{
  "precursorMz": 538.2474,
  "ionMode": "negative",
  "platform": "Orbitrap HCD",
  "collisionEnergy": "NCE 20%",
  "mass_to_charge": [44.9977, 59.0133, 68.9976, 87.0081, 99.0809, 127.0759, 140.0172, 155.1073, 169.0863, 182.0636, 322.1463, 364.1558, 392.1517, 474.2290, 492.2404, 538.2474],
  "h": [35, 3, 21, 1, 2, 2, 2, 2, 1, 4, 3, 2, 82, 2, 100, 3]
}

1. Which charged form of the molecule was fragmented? [M+HCOO]-
2. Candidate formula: C26H39NO6S
3. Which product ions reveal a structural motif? 59.0133 = acetate or sugar cross-ring ion
4. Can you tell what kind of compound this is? Macrolides and analogues / Epothilones and analogues
5. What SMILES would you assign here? CC(=Cc1csc(C)n1)C1CC2OC2CCCC(C)C(O)C(C)C(=O)C(C)(C)C(O)CC(=O)O1
6. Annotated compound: Epothilone A
7. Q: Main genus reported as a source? Sorangium
